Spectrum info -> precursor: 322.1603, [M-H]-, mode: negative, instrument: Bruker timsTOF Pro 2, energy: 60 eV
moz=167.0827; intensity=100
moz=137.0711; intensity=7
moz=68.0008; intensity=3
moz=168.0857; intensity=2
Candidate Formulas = C13H23F6NO (-2.5 ppm), C14H30NO3PS (-2.6 ppm), C16H25N3O2S (+2.6 ppm), C18H26ClNO2 (+7.3 ppm), C21H25NS (-9.9 ppm); 28 CHNOPSFCl formulas within 10 ppm
Formula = C16H25N3O2S
Smiles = O=C(CCC1CCCO1)Nc1nnc(CC2CCCCC2)s1
